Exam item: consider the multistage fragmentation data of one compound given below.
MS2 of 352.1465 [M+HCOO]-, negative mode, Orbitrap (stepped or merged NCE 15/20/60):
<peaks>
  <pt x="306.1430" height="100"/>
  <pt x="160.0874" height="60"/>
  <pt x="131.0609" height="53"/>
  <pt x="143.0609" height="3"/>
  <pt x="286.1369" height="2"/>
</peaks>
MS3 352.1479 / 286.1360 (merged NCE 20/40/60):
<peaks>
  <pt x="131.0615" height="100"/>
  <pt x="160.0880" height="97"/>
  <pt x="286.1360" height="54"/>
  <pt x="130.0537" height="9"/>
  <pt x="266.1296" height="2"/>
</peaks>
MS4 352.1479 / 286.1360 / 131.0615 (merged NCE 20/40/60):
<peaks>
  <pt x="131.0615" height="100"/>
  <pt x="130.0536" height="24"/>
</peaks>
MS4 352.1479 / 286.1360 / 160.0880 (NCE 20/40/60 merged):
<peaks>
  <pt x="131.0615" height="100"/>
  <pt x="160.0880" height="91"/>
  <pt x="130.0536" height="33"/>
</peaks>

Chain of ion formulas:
C17H20F2N3O3-, minus CH3FO2 gives C16H17FN3O-, minus C8H10FNO gives C8H7N2-
C17H20F2N3O3-, minus CH3FO2 gives C16H17FN3O-, minus C7H7FO gives C9H10N3-
Formula	C16H19F2N3O
Smiles	O=C(NCCc1nc2ccccc2[nH]1)C1CCCC(F)(F)C1
